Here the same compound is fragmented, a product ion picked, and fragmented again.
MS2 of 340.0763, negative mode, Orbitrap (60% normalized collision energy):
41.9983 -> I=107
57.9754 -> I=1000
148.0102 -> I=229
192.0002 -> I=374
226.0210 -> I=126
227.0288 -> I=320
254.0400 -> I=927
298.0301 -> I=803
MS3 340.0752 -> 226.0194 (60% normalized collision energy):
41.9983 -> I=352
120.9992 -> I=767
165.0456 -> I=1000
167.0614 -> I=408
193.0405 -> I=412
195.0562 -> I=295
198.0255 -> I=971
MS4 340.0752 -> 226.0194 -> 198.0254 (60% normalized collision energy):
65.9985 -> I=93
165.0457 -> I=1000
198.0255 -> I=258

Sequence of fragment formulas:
C17H14N3O3S- -(C5H8NO2)-> C12H6N2OS- -(CO)-> C11H6N2S-
- Note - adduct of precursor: [M-H]-
- Give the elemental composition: C17H15N3O3S
- Structure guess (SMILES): CC(C)OC(=O)c1ccc2nc(NC(=O)c3cccnc3)sc2c1
